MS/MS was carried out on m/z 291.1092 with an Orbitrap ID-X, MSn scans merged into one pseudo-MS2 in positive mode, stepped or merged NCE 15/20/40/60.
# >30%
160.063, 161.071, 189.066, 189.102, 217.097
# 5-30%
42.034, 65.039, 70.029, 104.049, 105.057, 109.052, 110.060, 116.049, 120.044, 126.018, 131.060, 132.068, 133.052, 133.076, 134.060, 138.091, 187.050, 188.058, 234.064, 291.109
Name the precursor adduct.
[M+H]+
Ion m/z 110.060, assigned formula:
C6H8NO+
What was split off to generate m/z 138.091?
C5H3N3O3
Which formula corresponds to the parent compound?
C13H14N4O4
RDBE:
9
Inferred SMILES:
CCOc1ccccc1NC(=O)c1cn(CC(=O)O)nn1
